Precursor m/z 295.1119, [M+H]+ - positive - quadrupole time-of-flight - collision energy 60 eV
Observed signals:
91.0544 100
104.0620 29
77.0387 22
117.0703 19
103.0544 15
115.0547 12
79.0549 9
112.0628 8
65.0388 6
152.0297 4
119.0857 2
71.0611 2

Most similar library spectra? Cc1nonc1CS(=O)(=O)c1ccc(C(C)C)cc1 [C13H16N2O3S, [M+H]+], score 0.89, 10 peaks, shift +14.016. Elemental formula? C14H18N2O3S. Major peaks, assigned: 104.0620 C8H8+; 91.0544 C7H7+; 77.0387 C6H5+. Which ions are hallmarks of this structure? 91.0544 = benzyl/tropylium, 77.0387 = phenyl. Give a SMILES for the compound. n1oc(CS(=O)(=O)c2ccc(C(C)C)cc2)nc1CC.
